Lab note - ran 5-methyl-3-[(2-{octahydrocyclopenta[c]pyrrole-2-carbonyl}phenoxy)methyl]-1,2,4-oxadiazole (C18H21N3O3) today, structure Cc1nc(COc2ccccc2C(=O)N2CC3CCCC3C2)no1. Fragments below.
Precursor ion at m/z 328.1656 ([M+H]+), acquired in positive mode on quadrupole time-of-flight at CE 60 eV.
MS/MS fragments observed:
121.0291  999; 93.0339  163; 92.0260  100; 97.0402  90; 120.0209  76; 186.0556  48; 110.0971  28
